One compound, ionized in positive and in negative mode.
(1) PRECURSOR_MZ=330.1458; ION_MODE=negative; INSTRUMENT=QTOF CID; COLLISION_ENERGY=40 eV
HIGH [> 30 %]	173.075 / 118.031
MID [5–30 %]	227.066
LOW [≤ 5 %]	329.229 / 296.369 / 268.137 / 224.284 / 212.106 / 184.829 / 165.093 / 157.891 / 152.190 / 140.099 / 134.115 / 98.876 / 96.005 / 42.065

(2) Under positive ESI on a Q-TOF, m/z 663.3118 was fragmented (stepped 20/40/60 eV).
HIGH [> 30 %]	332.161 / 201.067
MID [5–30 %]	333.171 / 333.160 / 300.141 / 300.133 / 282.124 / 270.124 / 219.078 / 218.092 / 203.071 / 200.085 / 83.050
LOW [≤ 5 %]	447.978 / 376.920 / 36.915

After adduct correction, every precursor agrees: 331.1531 from 330.1458 as [M-H]-, 331.1523 from 663.3118 as [2M+H]+.
So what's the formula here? C17H21N3O4. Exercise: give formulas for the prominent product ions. from the [2M+H]+ precursor, 332.161 C17H22N3O4+; 300.133 C16H18N3O3+; 218.092 C11H12N3O2+; 201.067 C11H9N2O2+; 83.050 C5H7O+. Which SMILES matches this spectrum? COc1ccc(-c2cc(C(=O)NC3COCCC3OC)[nH]n2)cc1.
